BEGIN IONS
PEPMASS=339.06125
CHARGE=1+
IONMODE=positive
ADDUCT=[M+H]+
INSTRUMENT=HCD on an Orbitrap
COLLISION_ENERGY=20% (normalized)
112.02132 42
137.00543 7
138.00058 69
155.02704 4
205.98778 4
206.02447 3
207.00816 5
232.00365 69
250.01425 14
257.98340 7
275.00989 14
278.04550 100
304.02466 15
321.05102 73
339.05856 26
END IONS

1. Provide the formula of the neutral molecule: C12H13F3N2O4S
2. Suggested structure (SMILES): c1(C2NC(=O)NC(O)(C(F)(F)F)C2C(=O)OCC)cccs1
